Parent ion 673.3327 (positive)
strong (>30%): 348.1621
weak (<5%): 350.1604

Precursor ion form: [2M+Na]+
Neutral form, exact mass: 325.1712
Empirical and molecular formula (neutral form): C17H27NO3S
Instrument: Bruker timsTOF Pro 2
Energy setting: 20/40/60 eV combined
CCS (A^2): 270.6
